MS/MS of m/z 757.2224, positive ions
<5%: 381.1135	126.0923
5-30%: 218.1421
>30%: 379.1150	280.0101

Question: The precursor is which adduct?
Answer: [2M+H]+
Question: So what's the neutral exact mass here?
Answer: 378.1072
Question: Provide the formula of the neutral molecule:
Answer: C18H22N2O3S2
Question: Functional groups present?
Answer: amide, aniline nitrogen, sulfonamide, benzene ring, piperidine, thiophene
Question: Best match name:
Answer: 5-methyl-N-[4-(4-methylpiperidine-1-carbonyl)phenyl]thiophene-2-sulfonamide
Question: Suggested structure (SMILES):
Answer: Cc1ccc(S(=O)(=O)Nc2ccc(C(=O)N3CCC(C)CC3)cc2)s1
Question: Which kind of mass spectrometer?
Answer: Bruker timsTOF Pro 2
Question: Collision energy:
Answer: 60 eV
Question: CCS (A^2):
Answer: 272.5
